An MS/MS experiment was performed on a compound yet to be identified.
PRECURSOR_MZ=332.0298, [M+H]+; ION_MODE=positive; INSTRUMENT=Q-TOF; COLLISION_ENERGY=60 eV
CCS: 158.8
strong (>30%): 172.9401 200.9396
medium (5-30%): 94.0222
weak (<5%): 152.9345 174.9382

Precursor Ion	C13H16BrFNO3+
Formula	C13H15BrFNO3
Rdbe	6
Groups	ester, amide, methoxy, benzene ring, aryl fluoride, aryl bromide
Smiles	c1(F)ccc(Br)c(C(=O)NC(C)(CC)C(=O)OC)c1
